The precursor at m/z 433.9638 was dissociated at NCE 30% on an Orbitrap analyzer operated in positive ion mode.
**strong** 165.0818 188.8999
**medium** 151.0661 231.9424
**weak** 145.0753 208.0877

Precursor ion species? [M+H]+
Anyone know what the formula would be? C14H13BrFN3O3S2
Hydrogen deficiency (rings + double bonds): 9
Substructures: amide, aniline nitrogen, sulfonamide, benzene ring, thiophene, aryl fluoride, aryl bromide
Structure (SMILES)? CN1c2ccc(F)cc2N(CCNC(=O)c2cc(Br)cs2)S1(=O)=O
